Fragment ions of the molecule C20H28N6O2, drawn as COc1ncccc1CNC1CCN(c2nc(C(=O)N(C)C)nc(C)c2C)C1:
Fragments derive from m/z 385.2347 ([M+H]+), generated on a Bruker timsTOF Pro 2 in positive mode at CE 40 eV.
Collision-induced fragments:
strong (>30%): 122.0604 [C7H8NO+] 92.0495 [C6H6N+]
medium (5-30%): 247.1558 [C13H19N4O+] 94.0652 [C6H8N+] 174.1030 [C10H12N3+] 219.1248 [C11H15N4O+] 235.1467 385.2353 [C20H29N6O2+] 262.1665 [C13H20N5O+]
weak (<5%): 278.1977 [C14H24N5O+] 207.1249 [C10H15N4O+] 195.1243 [C9H15N4O+] 189.1137 [C10H13N4+] 245.1401 [C13H17N4O+]
Collision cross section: 193.1
